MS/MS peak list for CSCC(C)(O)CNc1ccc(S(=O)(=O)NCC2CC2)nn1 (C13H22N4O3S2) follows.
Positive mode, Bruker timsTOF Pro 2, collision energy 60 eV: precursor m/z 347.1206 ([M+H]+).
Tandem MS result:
peak_list <- data.frame(x = c(79.030, 101.042, 105.045, 119.061, 120.068, 121.077, 131.061, 132.057, 133.064, 134.072, 146.072, 148.087, 164.083, 187.029, 213.045, 227.060),
  i = c(11, 3, 5, 13, 4, 5, 5, 25, 10, 17, 100, 8, 5, 7, 7, 16))
Collision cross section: 186.3
